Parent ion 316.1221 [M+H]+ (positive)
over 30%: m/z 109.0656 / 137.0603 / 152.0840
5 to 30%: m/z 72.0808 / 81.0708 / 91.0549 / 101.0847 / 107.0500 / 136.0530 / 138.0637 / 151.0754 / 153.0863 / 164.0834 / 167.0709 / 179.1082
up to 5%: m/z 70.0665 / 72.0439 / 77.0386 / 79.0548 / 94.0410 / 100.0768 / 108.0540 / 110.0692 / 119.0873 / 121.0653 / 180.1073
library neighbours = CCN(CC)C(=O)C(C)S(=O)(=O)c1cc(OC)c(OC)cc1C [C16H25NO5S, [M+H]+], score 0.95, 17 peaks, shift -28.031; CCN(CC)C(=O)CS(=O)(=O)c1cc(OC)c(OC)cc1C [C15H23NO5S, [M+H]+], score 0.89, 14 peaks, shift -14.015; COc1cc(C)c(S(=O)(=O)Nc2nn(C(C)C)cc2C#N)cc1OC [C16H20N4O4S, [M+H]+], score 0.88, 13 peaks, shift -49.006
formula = C14H21NO5S
rdbe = 5
groups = amide, sulfone, methoxy, benzene ring
name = 2-(4,5-dimethoxy-2-methylbenzenesulfonyl)-N,N-dimethylpropanamide
smiles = COc1cc(C)c(S(=O)(=O)C(C)C(=O)N(C)C)cc1OC
instrument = Bruker timsTOF Pro 2
collision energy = 40 eV
ccs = 170.3
